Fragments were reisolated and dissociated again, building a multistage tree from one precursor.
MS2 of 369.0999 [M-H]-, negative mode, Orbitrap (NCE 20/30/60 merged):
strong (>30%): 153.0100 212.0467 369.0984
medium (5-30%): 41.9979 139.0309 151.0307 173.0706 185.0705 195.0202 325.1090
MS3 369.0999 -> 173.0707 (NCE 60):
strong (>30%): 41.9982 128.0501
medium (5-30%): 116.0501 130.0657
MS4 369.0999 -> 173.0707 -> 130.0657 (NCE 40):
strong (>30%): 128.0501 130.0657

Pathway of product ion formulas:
C20H18ClN2O3- -(C10H9ClO2)-> C10H9N2O- -(CHNO)-> C9H8N-
Formula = C20H19ClN2O3
Class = Amino acids, peptides, and analogues
Smiles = O=C(O)CC(CNC(=O)Cc1c[nH]c2ccccc12)c1ccc(Cl)cc1
